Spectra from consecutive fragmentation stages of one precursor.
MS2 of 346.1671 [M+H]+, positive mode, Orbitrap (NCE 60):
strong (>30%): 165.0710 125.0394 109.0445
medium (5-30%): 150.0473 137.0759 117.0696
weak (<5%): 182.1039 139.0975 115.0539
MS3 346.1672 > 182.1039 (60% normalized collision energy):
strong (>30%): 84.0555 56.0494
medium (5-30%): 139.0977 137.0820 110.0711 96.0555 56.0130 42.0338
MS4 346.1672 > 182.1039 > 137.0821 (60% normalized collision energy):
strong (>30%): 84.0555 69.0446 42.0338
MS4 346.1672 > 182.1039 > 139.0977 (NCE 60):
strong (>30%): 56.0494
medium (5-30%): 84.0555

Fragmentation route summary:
C17H21FN5O2+ -(C10H9FO)-> C7H12N5O+ -(CH3NO)-> C6H9N4+
C17H21FN5O2+ -(C10H9FO)-> C7H12N5O+ -(CHNO)-> C6H11N4+
Neutral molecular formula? C17H20FN5O2
Give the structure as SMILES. Cc1nc2n(n1)CCN(C(=O)NC1CCCOc3cc(F)ccc31)C2
